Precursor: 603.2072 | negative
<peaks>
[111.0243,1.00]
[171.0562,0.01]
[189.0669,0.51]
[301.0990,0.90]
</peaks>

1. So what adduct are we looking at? [2M-H]-
2. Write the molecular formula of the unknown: C16H15FN2O3
3. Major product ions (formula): 301.0990 C16H14FN2O3-, 189.0669 C10H9N2O2-
4. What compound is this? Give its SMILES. C1CN(C(=O)c2cccnc2O)CC1Oc1cccc(F)c1
5. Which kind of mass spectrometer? Bruker timsTOF Pro 2
6. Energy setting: 20/40/60 eV combined
7. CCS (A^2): 251.0
